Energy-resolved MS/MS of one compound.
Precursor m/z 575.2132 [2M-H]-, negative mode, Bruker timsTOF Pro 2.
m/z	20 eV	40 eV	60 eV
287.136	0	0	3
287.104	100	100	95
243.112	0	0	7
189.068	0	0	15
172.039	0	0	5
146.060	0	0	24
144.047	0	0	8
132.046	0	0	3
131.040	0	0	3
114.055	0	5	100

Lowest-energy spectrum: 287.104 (C15H15N2O4-) on top. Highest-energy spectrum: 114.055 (C5H8NO2-) on top.
1. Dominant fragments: 287.104 C15H15N2O4-, 189.068 C10H9N2O2-, 146.060 C9H8NO-, 114.055 C5H8NO2-
2. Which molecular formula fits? C15H16N2O4
3. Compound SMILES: O=C(CN1Cc2ccccc2C1=O)NC1CC(C(=O)O)C1
